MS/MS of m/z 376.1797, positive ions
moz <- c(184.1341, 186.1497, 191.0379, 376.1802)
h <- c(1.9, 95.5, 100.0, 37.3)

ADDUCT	[M+H]+
CANDIDATE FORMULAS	C17H27ClFN3O3 (-0.2 ppm), C20H26ClN3O2 (+2.8 ppm), C16H24F3N5S (+5.3 ppm), C15H24ClF2N7 (-6.8 ppm); 71 CHNOPSFCl formulas within 10 ppm
FORMULA	C20H26ClN3O2
FRAGMENTS	191.0379 C10H8ClN2+; 186.1497 C10H20NO2+
SMILES	CCN(Cc1c[nH]nc1-c1cccc(Cl)c1)CC1CCC(C(=O)O)CC1
INSTRUMENT	Bruker timsTOF Pro 2
COLLISION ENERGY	20 eV
CCS	188.7
